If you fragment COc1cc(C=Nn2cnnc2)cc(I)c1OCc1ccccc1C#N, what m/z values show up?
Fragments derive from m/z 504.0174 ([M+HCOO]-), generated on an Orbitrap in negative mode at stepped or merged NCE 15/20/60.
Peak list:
m/z           intensidad
---------------------------
44.998        100
68.025        5
126.904       21
342.968       17
